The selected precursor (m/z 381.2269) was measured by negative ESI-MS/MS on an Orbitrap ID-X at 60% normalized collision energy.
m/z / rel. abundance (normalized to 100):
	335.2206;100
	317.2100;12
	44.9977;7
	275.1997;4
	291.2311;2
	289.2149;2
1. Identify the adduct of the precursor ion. [M+HCOO]-
2. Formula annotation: C20H32O4
3. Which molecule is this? Dihydroagathic acid
4. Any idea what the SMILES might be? C=C1CCC2C(C)(C(=O)O)CCCC2(C)C1CCC(C)CC(=O)O
5. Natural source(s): Pinus sylvestris, Pinus merkusii, Pinus nigra and 7 more
